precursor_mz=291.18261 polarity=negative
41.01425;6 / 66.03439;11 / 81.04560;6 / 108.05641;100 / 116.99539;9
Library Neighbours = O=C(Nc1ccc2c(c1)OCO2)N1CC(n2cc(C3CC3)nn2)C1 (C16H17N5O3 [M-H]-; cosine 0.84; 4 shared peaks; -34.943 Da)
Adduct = [M-H]-
Formula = C15H24N4O2
Groups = amide
Smiles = CC(Cn1cc(C2CC2)nn1)NC(=O)C1(C)CCCOC1
Instrument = Orbitrap ID-X
Collision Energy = 60% (normalized)
